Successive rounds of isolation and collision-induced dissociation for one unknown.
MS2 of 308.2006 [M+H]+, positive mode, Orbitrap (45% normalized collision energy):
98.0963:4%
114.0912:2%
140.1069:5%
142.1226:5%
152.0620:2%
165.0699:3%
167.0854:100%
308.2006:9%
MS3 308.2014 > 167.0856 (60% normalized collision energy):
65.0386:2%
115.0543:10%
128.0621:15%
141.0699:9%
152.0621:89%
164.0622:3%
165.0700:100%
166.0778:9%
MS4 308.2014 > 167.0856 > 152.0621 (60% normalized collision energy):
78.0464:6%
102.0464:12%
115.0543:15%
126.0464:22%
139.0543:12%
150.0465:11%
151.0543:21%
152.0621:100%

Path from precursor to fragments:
C21H26NO+ -(C8H15NO)-> C13H11+ -(CH3)-> C12H8+
Formula: C21H25NO
Smiles: CN1C2CCC1CC(OC(c1ccccc1)c1ccccc1)C2
Name: benztropine
